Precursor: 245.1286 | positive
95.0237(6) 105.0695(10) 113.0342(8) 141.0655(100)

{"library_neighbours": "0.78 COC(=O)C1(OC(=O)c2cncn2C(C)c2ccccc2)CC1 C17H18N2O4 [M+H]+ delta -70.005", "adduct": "[M+H]+", "candidate_formulas": "C14H16N2O2 (+0.6 ppm), C7H16N8S (-2.2 ppm), C11H20ClF3 (+3.1 ppm), C9H19F3N2S (-3.2 ppm), C9H17ClN6 (+4.1 ppm); 7 CHNOPSFCl formulas within 5 ppm", "formula": "C14H16N2O2", "class": "Azoles / Imidazoles", "groups": "ester; benzene ring; imidazole", "name": "Etomidate", "smiles": "CCOC(=O)c1cncn1C(C)c1ccccc1", "instrument": "Orbitrap ID-X", "collision_energy": "NCE 15"}
